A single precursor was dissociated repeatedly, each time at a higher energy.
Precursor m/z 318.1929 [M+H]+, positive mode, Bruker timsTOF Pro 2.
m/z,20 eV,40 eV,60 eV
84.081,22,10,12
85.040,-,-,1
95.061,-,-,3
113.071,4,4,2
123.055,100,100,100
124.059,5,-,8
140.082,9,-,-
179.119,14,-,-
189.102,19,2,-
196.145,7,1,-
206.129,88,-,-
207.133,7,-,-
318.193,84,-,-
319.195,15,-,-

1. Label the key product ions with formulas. 206.129 C11H16N3O+, 189.102 C11H13N2O+, 179.119 C10H15N2O+, 123.055 C6H7N2O+, 84.081 C5H10N+
2. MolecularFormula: C16H23N5O2
3. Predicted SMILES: c1(OC2CCCC2NC(=O)c2n[nH]c(C)c2C)cnn(CC)c1
4. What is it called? N-[(1S,2R)-2-[(1-ethyl-1H-pyrazol-4-yl)oxy]cyclopentyl]-4,5-dimethyl-1H-pyrazole-3-carboxamide
